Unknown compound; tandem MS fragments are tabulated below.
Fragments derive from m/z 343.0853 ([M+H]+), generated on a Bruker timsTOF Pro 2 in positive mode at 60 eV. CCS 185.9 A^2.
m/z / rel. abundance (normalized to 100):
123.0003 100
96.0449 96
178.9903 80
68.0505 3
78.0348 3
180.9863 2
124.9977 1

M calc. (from [M+H]+): 343.0853 - 1.0073 = 342.0780 Da
Within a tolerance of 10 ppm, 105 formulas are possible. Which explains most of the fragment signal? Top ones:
C13H12F2N4O5 +1.3 ppm, 100%
C16H14N4O3S -1.9 ppm, 100%
C10H13F3N4O6 -2.0 ppm, 100%
C18H15ClN2O3 +2.6 ppm, 99%
NOTE: C18H15ClN2O3 and C13H12F2N4O5 tie on coverage -> reporting C18H15ClN2O3 (+2.6 ppm, RDBE 12)
Breaking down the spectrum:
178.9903 C9H4ClO2+, loss of C9H12N2O
123.0003 C7H4Cl+, loss of C11H12N2O3
96.0449 C5H6NO+, loss of C13H10ClNO2
Which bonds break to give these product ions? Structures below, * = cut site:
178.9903 *C(=O)c1cc2cc(Cl)ccc2o1
96.0449 *Oc1cccnc1
What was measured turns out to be O=C(c1cc2cc(Cl)ccc2o1)N1CCC(Oc2cccnc2)C1, i.e. C18H15ClN2O3.
